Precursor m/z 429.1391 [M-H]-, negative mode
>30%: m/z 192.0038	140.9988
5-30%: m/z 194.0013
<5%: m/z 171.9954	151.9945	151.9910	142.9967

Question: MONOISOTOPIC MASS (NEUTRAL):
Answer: 430.1471
Question: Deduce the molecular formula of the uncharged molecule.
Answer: C20H25ClF2N2O4
Question: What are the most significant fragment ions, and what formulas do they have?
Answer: 192.0038 C7H5ClF2NO-; 151.9910 C7H3ClNO-
Question: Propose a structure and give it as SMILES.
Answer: O=C(CC1(CC(=O)N2CCOCC2)CCCC1)Nc1ccc(OC(F)F)c(Cl)c1
Question: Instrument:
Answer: Bruker timsTOF Pro 2
Question: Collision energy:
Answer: 60 eV
Question: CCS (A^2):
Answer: 199.1
